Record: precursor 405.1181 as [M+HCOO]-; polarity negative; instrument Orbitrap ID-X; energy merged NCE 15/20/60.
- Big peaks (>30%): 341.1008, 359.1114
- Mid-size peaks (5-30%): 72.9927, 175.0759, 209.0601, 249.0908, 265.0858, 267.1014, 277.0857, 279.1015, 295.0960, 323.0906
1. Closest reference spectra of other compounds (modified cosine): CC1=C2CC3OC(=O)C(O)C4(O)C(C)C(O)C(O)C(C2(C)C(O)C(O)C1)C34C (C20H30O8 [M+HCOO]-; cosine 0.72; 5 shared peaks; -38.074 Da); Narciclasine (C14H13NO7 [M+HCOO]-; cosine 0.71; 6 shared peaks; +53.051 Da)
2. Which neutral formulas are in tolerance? C16H12N10O (+0.9 ppm), C12H25FN2O5S2 (+2.8 ppm), C19H20O7 (-2.8 ppm), C15H21F5O2S (+4.6 ppm); 52 CHNOPSFCl formulas within 5 ppm
3. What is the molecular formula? C19H20O7
4. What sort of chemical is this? Benzenoids / Tetralins
5. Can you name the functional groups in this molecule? ketone, phenol, alcohol, benzene ring, epoxide
6. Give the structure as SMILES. C1(=O)c2cccc(O)c2C(O)C23OC12C1C(=O)CC(C)CC1(O)CC3O
